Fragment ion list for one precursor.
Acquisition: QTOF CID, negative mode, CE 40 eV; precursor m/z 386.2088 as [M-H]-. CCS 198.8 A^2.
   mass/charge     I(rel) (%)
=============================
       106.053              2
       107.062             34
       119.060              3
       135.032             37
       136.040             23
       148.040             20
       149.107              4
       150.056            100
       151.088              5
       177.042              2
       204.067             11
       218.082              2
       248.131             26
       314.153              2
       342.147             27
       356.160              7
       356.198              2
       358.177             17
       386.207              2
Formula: C21H29N3O4
Smiles: CCOc1ccc(CNC(=O)C2CCOC2c2ccnn2C(C)C)cc1OC
